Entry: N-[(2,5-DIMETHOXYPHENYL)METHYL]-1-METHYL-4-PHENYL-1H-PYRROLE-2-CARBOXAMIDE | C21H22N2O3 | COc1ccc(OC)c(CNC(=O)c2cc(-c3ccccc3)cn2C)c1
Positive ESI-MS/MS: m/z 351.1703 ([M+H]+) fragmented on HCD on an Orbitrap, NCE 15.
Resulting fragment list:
151.075:100 184.076:12 213.102:7 334.144:4 351.169:8
